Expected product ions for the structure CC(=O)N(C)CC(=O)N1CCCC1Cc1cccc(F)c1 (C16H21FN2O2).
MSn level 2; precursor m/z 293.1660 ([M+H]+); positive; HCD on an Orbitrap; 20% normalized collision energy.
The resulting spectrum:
114.0549;100 [C5H8NO2+]  180.1184;27 [C11H15FN+]  86.0599;15 [C4H8NO+]  44.0495;9 [C2H6N+]
